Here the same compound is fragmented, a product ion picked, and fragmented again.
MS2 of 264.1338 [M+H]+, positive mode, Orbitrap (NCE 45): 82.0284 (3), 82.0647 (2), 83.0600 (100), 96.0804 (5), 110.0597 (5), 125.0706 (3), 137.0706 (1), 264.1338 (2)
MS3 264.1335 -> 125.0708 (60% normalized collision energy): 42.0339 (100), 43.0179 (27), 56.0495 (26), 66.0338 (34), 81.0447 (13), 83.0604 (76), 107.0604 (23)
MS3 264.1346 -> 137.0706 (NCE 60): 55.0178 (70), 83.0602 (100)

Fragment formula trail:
C13H18N3O3+ -(C7H9NO2)-> C6H9N2O+
C13H18N3O3+ -(C6H9NO2)-> C7H9N2O+
FORMULA: C13H17N3O3
SMILES: Cn1cncc1C1C(C(=O)O)CCC(=O)N1C1CC1
NAME: rac-(2R,3R)-1-cyclopropyl-2-(1-methyl-1H-imidazol-5-yl)-6-oxopiperidine-3-carboxylic acid
